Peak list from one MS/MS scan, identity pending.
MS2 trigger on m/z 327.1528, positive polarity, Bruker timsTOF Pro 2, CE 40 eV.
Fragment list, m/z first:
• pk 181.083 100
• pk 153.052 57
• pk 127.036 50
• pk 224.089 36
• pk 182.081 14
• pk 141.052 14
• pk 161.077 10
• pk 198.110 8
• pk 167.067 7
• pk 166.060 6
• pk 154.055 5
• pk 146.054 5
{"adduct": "[M+H]+", "formula": "C16H20F2N2O3", "smiles": "CC(CNC(=O)N1CCC(c2cccc(F)c2F)CC1)C(=O)O"}
